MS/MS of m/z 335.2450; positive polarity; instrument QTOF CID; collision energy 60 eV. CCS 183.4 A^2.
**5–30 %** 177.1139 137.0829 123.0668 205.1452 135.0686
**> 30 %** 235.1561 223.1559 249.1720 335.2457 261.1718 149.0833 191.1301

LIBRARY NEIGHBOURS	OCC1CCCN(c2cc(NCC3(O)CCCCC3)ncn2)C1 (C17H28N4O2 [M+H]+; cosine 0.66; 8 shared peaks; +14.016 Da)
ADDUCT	[M+H]+
CANDIDATE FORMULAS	C15H31FN4O3 (-0.9 ppm), C18H30N4O2 (+2.5 ppm), C16H29F3N4 (+9.8 ppm); 13 CHNOPSFCl formulas within 10 ppm
FORMULA	C18H30N4O2
GROUPS	alcohol; piperidine; pyrimidine
SMILES	OCCC1CCCN(c2ccnc(N3CCCC(CCO)C3)n2)C1
